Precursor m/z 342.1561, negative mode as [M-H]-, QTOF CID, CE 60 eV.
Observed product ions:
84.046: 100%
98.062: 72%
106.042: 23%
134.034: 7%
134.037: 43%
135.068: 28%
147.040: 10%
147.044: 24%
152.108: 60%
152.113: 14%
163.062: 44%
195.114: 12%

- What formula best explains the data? C17H21N5O3
- What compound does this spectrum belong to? 1-cyclopropanecarbonyl-N-{[3-(furan-2-yl)-1H-1,2,4-triazol-5-yl]methyl}piperidine-3-carboxamide
- Structure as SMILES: O=C(NCc1nc(-c2ccco2)n[nH]1)C1CCCN(C(=O)C2CC2)C1
